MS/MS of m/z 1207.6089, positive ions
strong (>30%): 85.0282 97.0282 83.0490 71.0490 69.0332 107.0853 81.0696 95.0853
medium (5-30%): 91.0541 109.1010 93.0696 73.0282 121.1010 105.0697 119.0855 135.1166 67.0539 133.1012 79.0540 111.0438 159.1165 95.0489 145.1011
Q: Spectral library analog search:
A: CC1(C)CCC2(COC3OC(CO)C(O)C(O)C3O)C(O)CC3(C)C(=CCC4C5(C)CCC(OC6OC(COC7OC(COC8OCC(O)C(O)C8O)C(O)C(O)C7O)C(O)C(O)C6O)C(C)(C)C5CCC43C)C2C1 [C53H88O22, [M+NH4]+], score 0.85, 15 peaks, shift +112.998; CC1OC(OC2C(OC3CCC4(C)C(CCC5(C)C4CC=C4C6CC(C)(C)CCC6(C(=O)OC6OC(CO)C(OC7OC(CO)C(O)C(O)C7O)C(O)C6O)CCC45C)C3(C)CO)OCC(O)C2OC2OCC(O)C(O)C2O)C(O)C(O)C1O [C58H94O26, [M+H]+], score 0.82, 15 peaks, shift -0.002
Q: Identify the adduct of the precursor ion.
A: [M+H]+
Q: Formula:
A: C58H94O26
Q: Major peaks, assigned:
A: 97.0282 C5H5O2+, 85.0282 C4H5O2+, 83.0490 C5H7O+, 71.0490 C4H7O+, 69.0332 C4H5O+
Q: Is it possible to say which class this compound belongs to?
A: Prenol lipids / Triterpenoids
Q: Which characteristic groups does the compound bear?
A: alcohol, glycoside, steroid-type tetracycle
Q: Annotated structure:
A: CC(C)=CC1CC(C)(O)C2C3CCC4C5(C)CCC(OC6OCC(O)C(OC7OC(COC8OC(CO)C(O)C(O)C8O)C(O)C(O)C7OC7OCC(O)C(O)C7O)C6OC6OC(C)C(O)C(O)C6O)C(C)(C)C5CCC4(C)C34COC2(C4)O1
Q: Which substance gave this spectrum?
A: Jujuboside A
Q: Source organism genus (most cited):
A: Ziziphus
Q: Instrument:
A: Orbitrap ID-X
Q: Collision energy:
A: NCE 60
